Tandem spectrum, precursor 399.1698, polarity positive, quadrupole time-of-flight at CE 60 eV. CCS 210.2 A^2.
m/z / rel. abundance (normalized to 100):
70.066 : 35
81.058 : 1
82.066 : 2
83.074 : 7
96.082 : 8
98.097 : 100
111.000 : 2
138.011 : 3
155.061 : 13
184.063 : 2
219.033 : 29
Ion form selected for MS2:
[M+H]+
Uncharged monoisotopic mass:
398.1622
Composition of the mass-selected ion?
C20H24ClN6O+
List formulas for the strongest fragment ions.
219.033 C11H8ClN2O+; 98.097 C6H12N+; 70.066 C4H8N+
m/z 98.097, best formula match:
C6H12N+
Which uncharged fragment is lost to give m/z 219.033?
C9H16N4
Formula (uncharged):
C20H23ClN6O
Ring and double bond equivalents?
12
Which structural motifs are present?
amide; tertiary amine; benzene ring; piperidine; pyrazole; aryl chloride
Write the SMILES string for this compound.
Cc1cn(-c2ccccc2Cl)nc1C(=O)Nc1cnn(C2CCN(C)CC2)c1
